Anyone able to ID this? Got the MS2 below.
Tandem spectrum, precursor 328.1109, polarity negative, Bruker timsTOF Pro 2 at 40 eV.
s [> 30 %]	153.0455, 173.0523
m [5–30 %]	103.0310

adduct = [M-H]-
precursor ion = C17H15FN3O3-
fragments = 173.0523 C10H6FN2-; 153.0455 C10H5N2-
formula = C17H16FN3O3
rdbe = 11
groups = carboxylic acid; amide; benzene ring; pyrrolidine; pyrimidine; aryl fluoride
smiles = CC1CN(C(=O)c2ccc(-c3cncnc3)cc2F)CC1C(=O)O
name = rac-(3R,4R)-1-[2-fluoro-4-(pyrimidin-5-yl)benzoyl]-4-methylpyrrolidine-3-carboxylic acid
